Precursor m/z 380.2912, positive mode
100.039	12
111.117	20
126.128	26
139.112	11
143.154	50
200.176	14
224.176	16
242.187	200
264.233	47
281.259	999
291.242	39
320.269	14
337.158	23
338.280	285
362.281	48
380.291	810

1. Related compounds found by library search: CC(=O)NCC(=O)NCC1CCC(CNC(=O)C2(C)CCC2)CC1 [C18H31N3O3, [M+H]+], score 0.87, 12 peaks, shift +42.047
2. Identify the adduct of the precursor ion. [M+H]+
3. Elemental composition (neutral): C21H37N3O3
4. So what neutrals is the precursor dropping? C2H2O (ketene) to 338.280
5. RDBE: 5
6. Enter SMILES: O=C(CNC(C)=O)NCC1CCC(CNC(=O)C2CC(C(C)(C)C)C2)CC1
7. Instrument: Bruker timsTOF Pro 2
8. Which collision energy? 20 eV
9. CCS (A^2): 196.7
